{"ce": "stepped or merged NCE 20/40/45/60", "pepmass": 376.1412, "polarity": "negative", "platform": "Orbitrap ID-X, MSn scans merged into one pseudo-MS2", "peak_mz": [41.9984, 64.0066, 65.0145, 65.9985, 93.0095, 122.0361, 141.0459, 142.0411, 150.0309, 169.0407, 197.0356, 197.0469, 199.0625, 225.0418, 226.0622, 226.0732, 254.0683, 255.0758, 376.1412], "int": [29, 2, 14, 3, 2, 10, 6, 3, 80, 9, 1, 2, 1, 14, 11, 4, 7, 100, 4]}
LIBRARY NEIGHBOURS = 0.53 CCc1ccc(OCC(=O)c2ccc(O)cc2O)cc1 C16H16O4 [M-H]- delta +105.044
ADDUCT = [M-H]-
CANDIDATE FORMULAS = C18H21F2N5S (-0.3 ppm), C20H27NO2S2 (+0.4 ppm), C20H19N5O3 (-0.8 ppm), C12H21ClFN9O2 (-1.6 ppm), C17H28FNO3S2 (-2.6 ppm); 46 CHNOPSFCl formulas within 5 ppm
FORMULA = C20H19N5O3
DIAGNOSTIC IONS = 41.9984 = cyanate
GROUPS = methoxy, aniline nitrogen, benzene ring, pyrazole, pyrimidine
SMILES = COc1ccc(Cn2c(=O)n(C)c(=O)c3c(Nc4ccccc4)[nH]nc32)cc1
